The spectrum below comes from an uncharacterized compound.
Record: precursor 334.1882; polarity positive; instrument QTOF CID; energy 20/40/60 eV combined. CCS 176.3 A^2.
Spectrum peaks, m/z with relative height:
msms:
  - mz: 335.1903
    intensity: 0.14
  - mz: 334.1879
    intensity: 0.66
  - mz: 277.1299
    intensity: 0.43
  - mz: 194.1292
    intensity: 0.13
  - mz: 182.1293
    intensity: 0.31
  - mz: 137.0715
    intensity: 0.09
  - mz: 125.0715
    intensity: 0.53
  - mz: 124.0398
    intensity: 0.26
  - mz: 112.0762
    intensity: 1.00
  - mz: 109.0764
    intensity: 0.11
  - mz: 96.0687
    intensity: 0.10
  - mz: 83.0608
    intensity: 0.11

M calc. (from [M+H]+): 334.1882 - 1.0073 = 333.1809 Da
The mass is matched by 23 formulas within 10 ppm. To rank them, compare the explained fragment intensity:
C14H28N3O4P -2.5 ppm, 96%
C16H23N5O3 +2.5 ppm, 96%
C11H24ClN9O +5.1 ppm, 96%
C10H24N9O2P +5.6 ppm, 96%
Equal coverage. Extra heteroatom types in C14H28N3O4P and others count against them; C16H23N5O3 stands (+2.5 ppm, RDBE 8).
Formulas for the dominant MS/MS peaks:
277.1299 C13H17N4O3+, loss of C3H7N
194.1292 C10H16N3O+, loss of C6H8N2O2
182.1293 C9H16N3O+, loss of C7H8N2O2
125.0715 C6H9N2O+, loss of C10H15N3O2
124.0398 C6H6NO2+, loss of C10H18N4O
112.0762 C6H10NO+, loss of C10H14N4O2
83.0608 C4H7N2+, loss of C12H17N3O3
Portions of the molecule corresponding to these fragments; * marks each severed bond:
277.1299 *OC(CNC(=O)c1ncoc1CC)C(*)c1cncn1C
194.1292 *CC1OCCN(C)C1c1cncn1C
182.1293 *C1OCCN(C)C1c1cncn1C
125.0715 *NCC1OCCN(C)C1*
Identified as CCc1ocnc1C(=O)NCC1OCCN(C)C1c1cncn1C (molecular formula C16H23N5O3).
